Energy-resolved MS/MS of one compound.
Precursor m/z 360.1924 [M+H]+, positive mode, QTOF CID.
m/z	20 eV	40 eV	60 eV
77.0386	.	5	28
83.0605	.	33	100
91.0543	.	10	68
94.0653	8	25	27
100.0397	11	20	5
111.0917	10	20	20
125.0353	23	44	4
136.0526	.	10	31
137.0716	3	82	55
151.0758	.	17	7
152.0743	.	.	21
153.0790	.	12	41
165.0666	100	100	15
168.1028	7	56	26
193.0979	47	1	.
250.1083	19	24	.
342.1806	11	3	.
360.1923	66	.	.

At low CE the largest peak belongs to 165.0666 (C8H9N2O2+); by high CE, 83.0605 (C4H7N2+) is largest.
Q: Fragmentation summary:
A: 342.1806 C19H24N3O3+; 193.0979 C10H13N2O2+; 168.1028 C9H14NO2+; 165.0666 C8H9N2O2+; 153.0790 C8H11NO2+; 151.0758 C9H11O2+; 137.0716 C7H9N2O+; 136.0526 C6H6N3O+
Q: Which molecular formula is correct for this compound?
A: C19H25N3O4
Q: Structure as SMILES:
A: COc1cc(NC(=O)CCc2nc(C3CCCC3)no2)cc(OC)c1C
